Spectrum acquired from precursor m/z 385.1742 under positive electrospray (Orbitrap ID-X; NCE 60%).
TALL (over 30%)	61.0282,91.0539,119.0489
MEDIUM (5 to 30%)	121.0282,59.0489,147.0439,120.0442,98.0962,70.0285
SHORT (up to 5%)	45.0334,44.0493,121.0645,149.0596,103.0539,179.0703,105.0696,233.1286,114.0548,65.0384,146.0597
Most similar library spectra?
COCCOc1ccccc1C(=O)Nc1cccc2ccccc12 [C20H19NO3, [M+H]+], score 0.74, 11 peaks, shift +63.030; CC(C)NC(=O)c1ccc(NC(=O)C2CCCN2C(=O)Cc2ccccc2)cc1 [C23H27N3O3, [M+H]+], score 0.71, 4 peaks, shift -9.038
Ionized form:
[M+H]+
What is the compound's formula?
C21H24N2O5
Formula, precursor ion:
C21H25N2O5+
The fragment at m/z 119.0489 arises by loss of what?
C13H18N2O4
Substance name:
2-(2-methoxyethoxy)-N-[4-(4-morpholinylcarbonyl)phenyl]benzamide
Annotation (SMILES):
O(C)CCOc1ccccc1C(=O)Nc1ccc(C(=O)N2CCOCC2)cc1
